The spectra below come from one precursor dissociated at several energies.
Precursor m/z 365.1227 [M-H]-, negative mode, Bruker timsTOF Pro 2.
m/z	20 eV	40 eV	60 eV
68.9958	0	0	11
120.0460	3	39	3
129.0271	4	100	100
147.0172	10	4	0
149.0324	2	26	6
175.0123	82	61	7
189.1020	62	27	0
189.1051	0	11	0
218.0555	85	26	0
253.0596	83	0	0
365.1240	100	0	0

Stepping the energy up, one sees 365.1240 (C17H16F3N4O2-) lose its lead to 129.0271 (C5H3F2N2-).
FRAGMENTS	218.0555 C8H7F3N3O-, 189.1020 C11H13N2O-, 175.0123 C6H2F3N2O-, 149.0324 C5H4F3N2-, 129.0271 C5H3F2N2-, 120.0460 C7H6NO-, 68.9958 CF3-
FORMULA	C17H17F3N4O2
SMILES	O=C(Cn1ccc(C(F)(F)F)n1)N1CCN(C(=O)c2ccccc2)CC1
